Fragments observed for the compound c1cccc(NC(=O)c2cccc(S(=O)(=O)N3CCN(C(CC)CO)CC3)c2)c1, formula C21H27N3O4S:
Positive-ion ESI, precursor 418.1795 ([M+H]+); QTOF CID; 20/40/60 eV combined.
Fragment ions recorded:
major (above 30% of base peak): 127.123 418.181
moderate (5-30%): 83.060 84.068 85.076 98.097 253.064 400.169
minor (below 5%): 358.123
CCS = 202.8
